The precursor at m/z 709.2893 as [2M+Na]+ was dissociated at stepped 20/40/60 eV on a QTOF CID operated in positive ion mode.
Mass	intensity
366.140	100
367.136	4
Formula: C16H20F3N3O2
Rdbe: 7
